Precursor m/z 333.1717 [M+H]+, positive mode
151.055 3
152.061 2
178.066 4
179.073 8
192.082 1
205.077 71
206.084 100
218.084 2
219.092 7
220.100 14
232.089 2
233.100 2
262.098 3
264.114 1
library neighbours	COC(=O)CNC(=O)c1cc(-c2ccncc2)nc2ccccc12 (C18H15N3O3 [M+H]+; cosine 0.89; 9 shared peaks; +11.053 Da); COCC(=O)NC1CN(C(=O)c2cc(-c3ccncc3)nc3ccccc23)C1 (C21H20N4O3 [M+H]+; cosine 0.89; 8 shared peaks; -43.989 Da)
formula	C20H20N4O
groups	amide; tertiary amine; benzene ring; pyridine
name	N,N-dimethyl-1-[2-(pyridin-4-yl)quinoline-4-carbonyl]azetidin-3-amine
smiles	c1cnccc1-c1cc(C(=O)N2CC(N(C)C)C2)c2ccccc2n1
instrument	Bruker timsTOF Pro 2
collision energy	60 eV
ccs	192.7
